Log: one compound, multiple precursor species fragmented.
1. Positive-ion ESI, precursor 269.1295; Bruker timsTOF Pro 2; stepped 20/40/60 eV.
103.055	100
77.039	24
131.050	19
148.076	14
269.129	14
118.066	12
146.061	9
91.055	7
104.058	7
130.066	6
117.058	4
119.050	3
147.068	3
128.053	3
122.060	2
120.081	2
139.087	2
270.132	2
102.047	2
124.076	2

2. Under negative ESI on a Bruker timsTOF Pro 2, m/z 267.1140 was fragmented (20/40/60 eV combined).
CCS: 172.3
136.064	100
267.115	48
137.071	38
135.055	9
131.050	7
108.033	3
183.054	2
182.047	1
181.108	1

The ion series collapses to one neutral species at 268.1222 from 269.1295 as [M+H]+; 268.1213 from 267.1140 as [M-H]-.
What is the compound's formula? C16H16N2O2. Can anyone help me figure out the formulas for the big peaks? from the [M+H]+ precursor, 148.076 C9H10NO+; 131.050 C9H7O+; 118.066 C8H8N+; 103.055 C8H7+; 77.039 C6H5+. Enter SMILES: C1CCCc2onc(NC(=O)C3Cc4ccccc43)c21.
